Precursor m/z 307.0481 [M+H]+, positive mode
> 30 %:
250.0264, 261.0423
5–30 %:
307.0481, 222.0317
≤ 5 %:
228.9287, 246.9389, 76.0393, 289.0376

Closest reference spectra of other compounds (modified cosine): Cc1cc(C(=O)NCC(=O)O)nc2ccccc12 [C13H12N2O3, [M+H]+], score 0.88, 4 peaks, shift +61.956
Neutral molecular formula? C14H11ClN2O4
Parent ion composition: C14H12ClN2O4+
Class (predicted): Amino acids, peptides, and analogues
SMILES: O=C(O)CNC(=O)c1ncc(-c2cccc(Cl)c2)cc1O
Common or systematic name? Vadadustat
Instrument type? Orbitrap ID-X
Collision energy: NCE 20
